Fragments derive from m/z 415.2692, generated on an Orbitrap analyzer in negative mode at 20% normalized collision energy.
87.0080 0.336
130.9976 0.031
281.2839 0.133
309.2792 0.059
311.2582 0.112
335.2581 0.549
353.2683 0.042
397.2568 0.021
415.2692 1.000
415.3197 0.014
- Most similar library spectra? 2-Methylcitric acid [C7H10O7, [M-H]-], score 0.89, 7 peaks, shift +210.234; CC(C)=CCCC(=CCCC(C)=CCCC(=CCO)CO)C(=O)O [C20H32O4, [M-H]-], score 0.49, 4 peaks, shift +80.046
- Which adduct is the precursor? [M-H]-
- Candidate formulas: C21H35F3N4O (+0.4 ppm), C23H41FO3S (+1.0 ppm), C22H40O7 (-2.2 ppm), C14H32F4N10 (+4.1 ppm), C13H34F2N10O3 (-4.5 ppm); 22 CHNOPSFCl formulas within 5 ppm
- Provide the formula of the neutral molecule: C22H40O7
- Calculated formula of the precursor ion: C22H39O7-
- Which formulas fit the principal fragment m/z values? 335.2581 C21H35O3-, 311.2582 C19H35O3-, 309.2792 C20H37O2-, 281.2839 C19H37O-, 87.0080 C3H3O3-
- NP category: Fatty acids / Fatty Acids and Conjugates
- Report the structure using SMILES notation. CCCCCCCCCCCCCCCCC(C(=O)O)C(O)(CC(=O)O)C(=O)O
- Which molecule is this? Agaric acid
